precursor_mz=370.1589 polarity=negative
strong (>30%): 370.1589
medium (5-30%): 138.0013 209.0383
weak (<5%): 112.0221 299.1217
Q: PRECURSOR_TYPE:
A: [M-H]-
Q: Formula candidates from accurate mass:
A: C17H23F2N3O4 (+1.4 ppm), C20H25N3O2S (-1.5 ppm), C11H27FN7O2PS (-1.8 ppm), C12H27ClFN7OS (-2.3 ppm), C20H22F5N (-2.9 ppm); 35 CHNOPSFCl formulas within 5 ppm
Q: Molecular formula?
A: C20H25N3O2S
Q: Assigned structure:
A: CCNC(=O)c1cc(NC(=O)N2CCCC2c2cccc(C)c2)c(C)s1
Q: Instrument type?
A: Orbitrap ID-X
Q: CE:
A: NCE 20
